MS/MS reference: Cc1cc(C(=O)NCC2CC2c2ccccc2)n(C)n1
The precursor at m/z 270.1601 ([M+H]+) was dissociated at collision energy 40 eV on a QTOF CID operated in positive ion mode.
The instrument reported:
# Strong
91.055 [C7H7+]; 97.077 [C5H9N2+]; 131.087 [C10H11+]
# Medium
81.046 [C4H5N2+]; 96.069 [C5H8N2+]; 106.066; 108.056 [C5H6N3+]; 115.055 [C9H7+]; 116.063 [C9H8+]; 123.056 [C6H7N2O+]; 129.071 [C10H9+]; 140.083 [C6H10N3O+]; 152.083 [C7H10N3O+]
# Weak
95.060 [C5H7N2+]; 103.055 [C8H7+]; 109.077; 128.063 [C10H8+]
CCS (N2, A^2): 172.2
